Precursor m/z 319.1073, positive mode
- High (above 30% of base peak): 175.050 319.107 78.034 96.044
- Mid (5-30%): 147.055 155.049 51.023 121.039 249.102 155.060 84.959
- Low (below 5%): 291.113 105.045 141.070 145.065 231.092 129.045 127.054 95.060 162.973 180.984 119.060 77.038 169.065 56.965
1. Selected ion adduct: [M+H]+
2. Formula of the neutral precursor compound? C19H14N2O3
3. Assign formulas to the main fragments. 175.050 C9H7N2O2+, 147.055 C8H7N2O+, 78.034 C5H4N+
4. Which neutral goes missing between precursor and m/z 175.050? C10H8O
5. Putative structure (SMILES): O=C1CC2c3ccccc3C1C1C(=O)N(c3cccnc3)C(=O)C21
6. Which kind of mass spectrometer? Orbitrap ID-X, MSn scans merged into one pseudo-MS2
7. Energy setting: NCE 20/40/45/60 merged
